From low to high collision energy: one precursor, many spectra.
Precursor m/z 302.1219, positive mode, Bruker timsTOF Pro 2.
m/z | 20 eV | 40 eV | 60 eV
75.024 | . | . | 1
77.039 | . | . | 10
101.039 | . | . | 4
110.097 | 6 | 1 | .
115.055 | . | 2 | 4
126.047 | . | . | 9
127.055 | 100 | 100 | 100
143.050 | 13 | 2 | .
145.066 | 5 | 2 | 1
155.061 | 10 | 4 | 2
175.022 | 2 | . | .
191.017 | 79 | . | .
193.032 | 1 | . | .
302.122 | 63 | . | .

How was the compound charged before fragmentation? [M+H-H2O]+
Give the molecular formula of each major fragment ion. 191.017 C10H7O2S+, 127.055 C10H7+, 77.039 C6H5+
Molecular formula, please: C17H21NO3S
SMILES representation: CC(C)(O)C1CCCN1S(=O)(=O)c1cccc2ccccc12
